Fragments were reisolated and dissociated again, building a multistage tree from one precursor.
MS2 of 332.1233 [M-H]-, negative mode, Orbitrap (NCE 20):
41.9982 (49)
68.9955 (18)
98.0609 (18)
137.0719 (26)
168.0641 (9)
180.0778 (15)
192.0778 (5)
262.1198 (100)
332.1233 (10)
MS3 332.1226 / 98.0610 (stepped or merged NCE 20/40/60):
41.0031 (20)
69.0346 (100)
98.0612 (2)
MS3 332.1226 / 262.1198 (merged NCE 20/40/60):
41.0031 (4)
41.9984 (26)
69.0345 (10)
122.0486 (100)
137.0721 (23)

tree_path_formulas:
C14H17F3N3O3-, minus C9H9F3N2O2 gives C5H8NO-
C14H17F3N3O3-, minus CHF3 gives C13H16N3O3-
FORMULA: C14H18F3N3O3
SMILES: N(C(=O)N1CCC(O)(C(F)(F)F)CC1)c1cc(C)cnc1OC
